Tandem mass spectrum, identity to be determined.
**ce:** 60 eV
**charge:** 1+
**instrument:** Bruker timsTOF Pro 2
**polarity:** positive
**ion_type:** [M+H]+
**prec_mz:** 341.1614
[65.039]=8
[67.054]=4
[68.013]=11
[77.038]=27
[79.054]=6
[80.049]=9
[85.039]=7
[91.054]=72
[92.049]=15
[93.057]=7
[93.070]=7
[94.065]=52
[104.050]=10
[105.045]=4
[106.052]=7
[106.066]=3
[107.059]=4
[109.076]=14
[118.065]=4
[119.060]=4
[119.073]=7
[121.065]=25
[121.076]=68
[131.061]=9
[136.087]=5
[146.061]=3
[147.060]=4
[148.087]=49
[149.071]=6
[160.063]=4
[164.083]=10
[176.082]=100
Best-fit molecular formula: C18H20N4O3
What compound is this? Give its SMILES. COc1ccccc1CC(=O)NCc1c(C)nc2cc(=O)[nH]n2c1C
